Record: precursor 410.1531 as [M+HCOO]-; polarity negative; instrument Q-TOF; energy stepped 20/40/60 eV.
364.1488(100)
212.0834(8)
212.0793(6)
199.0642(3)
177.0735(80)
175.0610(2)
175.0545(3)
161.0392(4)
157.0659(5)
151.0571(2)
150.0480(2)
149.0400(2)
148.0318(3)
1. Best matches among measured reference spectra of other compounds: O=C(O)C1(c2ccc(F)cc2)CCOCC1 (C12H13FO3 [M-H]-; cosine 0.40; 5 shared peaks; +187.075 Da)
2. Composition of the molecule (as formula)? C21H20FN3O2
3. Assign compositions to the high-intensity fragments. 364.1488 C21H19FN3O2-; 212.0834 C12H10N3O-; 199.0642 C12H9NO2-; 177.0735 C11H10FO-; 157.0659 C11H9O-
4. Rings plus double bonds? 13
5. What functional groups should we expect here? amide, benzene ring, imidazole, aryl fluoride
6. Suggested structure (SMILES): C(NC(=O)C1CC12CCOc1ccc(F)cc12)c1nc2ccccc2n1C
